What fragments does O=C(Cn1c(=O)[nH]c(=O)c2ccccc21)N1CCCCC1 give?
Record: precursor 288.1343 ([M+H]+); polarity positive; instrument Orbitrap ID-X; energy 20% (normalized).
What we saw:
Strong: 86.0963 175.0503 203.0451 | Weak: 95.0603 132.0445
